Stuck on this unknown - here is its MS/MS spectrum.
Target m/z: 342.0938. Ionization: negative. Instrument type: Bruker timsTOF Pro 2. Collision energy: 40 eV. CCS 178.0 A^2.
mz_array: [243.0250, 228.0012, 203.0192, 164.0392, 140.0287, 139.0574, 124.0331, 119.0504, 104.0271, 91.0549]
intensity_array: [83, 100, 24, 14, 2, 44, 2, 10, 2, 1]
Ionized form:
[M-H]-
Q: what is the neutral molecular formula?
C14H18FN3O4S
Q: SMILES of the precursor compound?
C(C)(C)(C)c1nnc(NS(=O)(=O)c2ccc(OC)c(F)c2C)o1
